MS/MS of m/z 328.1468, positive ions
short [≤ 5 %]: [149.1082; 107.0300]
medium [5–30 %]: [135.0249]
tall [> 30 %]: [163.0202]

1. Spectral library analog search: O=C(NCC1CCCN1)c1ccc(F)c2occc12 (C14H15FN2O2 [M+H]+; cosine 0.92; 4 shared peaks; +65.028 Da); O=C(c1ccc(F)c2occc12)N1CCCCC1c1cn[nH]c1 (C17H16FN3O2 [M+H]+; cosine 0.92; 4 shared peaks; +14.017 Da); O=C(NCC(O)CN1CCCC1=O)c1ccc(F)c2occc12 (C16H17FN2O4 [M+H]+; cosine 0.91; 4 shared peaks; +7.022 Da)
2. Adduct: [M+H]+
3. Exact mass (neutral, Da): 327.1383
4. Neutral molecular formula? C18H18FN3O2
5. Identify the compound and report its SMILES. Cc1nn(C)cc1C1CCCN1C(=O)c1ccc(F)c2occc12
6. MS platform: Bruker timsTOF Pro 2
7. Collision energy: 40 eV
